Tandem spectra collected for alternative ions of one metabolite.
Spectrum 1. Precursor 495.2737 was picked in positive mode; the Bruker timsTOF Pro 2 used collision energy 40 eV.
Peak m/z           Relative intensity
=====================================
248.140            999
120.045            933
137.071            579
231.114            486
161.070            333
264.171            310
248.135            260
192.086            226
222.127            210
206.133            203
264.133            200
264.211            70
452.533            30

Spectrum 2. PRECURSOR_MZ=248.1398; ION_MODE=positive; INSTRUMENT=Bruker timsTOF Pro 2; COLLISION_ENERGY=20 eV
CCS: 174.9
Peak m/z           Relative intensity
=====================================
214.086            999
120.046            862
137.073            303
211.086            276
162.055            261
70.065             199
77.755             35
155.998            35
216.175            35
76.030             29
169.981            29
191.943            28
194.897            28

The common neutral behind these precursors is 247.1332 from 495.2737 as [2M+H]+; 247.1325 from 248.1398 as [M+H]+.
1. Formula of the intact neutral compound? C13H17N3O2
2. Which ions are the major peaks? from the [M+H]+ precursor, 214.086 C13H12NO2+; 162.055 C9H8NO2+; 120.046 C7H6NO+; 70.065 C4H8N+
3. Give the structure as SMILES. NC(=O)c1ccccc1NC(=O)CC1(N)CCC1
